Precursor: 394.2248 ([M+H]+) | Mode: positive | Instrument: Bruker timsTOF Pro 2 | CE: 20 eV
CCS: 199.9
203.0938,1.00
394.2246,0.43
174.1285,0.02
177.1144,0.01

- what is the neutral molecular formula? C22H27N5O2
- Total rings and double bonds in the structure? 12
- Groups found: amide, alcohol, benzene ring, piperidine, pyrazole
- Structure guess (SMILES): C1(CO)CN(C(=O)c2cn(CC)nc2-c2cnn(C)c2)CCC1c1ccccc1
